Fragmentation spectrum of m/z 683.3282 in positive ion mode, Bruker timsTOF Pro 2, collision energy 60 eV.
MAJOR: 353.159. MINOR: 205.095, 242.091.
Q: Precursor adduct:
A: [2M+Na]+
Q: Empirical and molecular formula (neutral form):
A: C17H22N4O3
Q: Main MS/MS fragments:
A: 353.159 C17H22N4NaO3+; 205.095 C9H14N2NaO2+
Q: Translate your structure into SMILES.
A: O=c1n(C)c2ccccc2n1CCC(=O)NC1CCCCNC1=O
